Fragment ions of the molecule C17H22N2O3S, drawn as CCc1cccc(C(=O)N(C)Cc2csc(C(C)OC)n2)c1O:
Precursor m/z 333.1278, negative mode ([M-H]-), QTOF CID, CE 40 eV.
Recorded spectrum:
**+++ (over 30%)** 178.0875, 153.0492
**++ (5 to 30%)** 273.0704, 185.0748, 138.0255, 127.0324, 124.0216, 121.0657, 120.0573
**+ (up to 5%)** 142.0332, 118.0326
Collision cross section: 186.3
